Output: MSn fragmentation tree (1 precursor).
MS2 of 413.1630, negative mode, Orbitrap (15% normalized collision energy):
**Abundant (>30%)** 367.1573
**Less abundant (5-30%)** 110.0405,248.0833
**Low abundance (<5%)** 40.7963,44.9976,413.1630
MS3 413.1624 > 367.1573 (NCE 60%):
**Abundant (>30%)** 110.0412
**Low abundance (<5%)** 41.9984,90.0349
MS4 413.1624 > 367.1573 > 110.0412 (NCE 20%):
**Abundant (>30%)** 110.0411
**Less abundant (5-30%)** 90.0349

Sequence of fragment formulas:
C21H22FN4O4- -(CH2O2)-> C20H20FN4O2- -(C14H15N3O2)-> C6H5FN-
The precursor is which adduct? [M+HCOO]-. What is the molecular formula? C20H21FN4O2. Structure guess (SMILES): O=C(Nc1ccc(F)cc1)NC1CCN(C(=O)N2CCc3ccccc32)C1.
